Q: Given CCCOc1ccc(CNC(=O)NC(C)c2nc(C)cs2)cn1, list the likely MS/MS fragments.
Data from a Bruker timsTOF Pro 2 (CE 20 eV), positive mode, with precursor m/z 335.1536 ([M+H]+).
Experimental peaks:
ABUNDANT (over 30%): 108.045 [C6H6NO+] 126.038 [C6H8NS+] 143.064 [C6H11N2S+] 150.092 [C9H12NO+] | LESS ABUNDANT (5 to 30%): 167.118 [C9H15N2O+] 169.044 [C7H9N2OS+] 193.098 [C10H13N2O2+] 335.154 [C16H23N4O2S+] | LOW ABUNDANCE (up to 5%): 151.050 [C7H7N2O2+] 210.124 [C10H16N3O2+]
